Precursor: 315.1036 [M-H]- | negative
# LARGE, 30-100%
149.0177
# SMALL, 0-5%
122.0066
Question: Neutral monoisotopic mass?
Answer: 316.1106
Question: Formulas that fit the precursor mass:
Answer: C14H16N6OS (+0.8 ppm), C12H21N4O2PS (-4.5 ppm), C11H17ClF4N4 (+9.8 ppm); 58 CHNOPSFCl formulas within 10 ppm
Question: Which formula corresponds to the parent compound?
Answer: C14H16N6OS
Question: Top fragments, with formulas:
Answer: 149.0177 C7H5N2S-
Question: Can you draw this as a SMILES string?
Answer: CC(C)n1cnnc1CNC(=O)Nc1nc2ccccc2s1
Question: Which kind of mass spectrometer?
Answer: Bruker timsTOF Pro 2
Question: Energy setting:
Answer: 40 eV
Question: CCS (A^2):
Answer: 173.8
